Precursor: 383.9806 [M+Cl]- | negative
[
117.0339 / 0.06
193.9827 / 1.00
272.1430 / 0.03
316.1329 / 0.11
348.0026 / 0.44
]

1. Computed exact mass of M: 349.0110
2. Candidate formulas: C9H11ClF3N3O4S (+0.3 ppm), C15H12ClN3OS2 (+0.5 ppm), C13H13Cl2NO6 (-2.3 ppm), C12H10ClF2N3O3S (+3.6 ppm); 59 CHNOPSFCl formulas within 5 ppm
3. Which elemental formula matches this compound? C15H12ClN3OS2
4. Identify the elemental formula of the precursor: C15H12Cl2N3OS2-
5. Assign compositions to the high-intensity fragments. 348.0026 C15H11ClN3OS2-
6. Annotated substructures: amide, thioether, benzene ring, pyridine, thiazole, aryl chloride
7. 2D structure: CC(=O)Nc1nc(CSc2ccnc3cc(Cl)ccc23)cs1
8. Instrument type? Orbitrap ID-X
9. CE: merged NCE 15/20/60
